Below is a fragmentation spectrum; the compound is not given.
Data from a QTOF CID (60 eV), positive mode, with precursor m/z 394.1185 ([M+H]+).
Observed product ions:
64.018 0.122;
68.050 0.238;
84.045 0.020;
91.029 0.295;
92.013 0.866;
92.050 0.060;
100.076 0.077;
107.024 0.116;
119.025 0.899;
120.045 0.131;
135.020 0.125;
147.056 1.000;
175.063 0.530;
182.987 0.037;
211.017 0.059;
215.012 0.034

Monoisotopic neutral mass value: 393.1107. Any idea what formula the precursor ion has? C16H20N5O5S+. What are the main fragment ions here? 147.056 C8H7N2O+, 119.025 C6H3N2O+, 92.013 C5H2NO+, 91.029 C5H3N2+, 68.050 C4H6N+. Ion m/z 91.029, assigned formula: C5H3N2+. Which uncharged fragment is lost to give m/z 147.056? C8H13N3O4S. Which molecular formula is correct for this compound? C16H19N5O5S. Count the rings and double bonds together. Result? 10. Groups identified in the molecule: methoxy; sulfonamide; pyridine; pyrrolidine. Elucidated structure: CCc1noc2ncc(S(=O)(=O)N3CC(OC)CC3c3nc(C)no3)cc12.
